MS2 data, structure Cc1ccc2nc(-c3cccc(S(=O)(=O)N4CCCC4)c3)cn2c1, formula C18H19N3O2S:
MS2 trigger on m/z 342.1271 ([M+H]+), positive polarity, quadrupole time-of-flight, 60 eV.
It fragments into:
92.0497 22
180.0809 9
182.0860 13
192.0686 6 C13H8N2+
193.0754 6 C13H9N2+
206.0843 8 C14H10N2+
207.0921 99 C14H11N2+
208.0996 100 C14H12N2+
CCS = 188.3
